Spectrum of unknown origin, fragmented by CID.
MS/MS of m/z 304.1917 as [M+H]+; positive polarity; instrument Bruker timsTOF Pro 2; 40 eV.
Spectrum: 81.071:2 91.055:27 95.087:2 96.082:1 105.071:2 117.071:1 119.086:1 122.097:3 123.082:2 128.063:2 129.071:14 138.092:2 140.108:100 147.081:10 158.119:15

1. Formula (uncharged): C18H25NO3
2. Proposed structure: O=C(O)CCC1CCCCN1C(=O)CCCc1ccccc1
